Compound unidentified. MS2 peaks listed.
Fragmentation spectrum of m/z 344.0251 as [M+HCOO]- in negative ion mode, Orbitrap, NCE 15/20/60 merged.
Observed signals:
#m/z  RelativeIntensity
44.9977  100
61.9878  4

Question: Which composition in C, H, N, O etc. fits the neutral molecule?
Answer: C11H14BrN3O2
Question: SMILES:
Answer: CN(C)c1ncc(Br)cc1C(=O)N1CC(O)C1
